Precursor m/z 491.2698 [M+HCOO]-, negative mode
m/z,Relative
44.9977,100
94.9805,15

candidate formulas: C24H38N4O2S (+0.1 ppm), C18H41Cl2FN6O (+2.9 ppm), C15H37F2N8O3P (+4.9 ppm); 42 CHNOPSFCl formulas within 5 ppm
formula: C24H38N4O2S
smiles: CCN1CCN(CCNC(=O)C2CCc3sc(C(=O)N4CCC(C)CC4)cc3C2)CC1
instrument: Orbitrap ID-X
collision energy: NCE 60%
